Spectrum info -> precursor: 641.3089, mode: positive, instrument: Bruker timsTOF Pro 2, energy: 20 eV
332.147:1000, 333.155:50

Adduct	[2M+Na]+
Formula	C17H19N5O
Fragments	332.147 C17H19N5NaO+
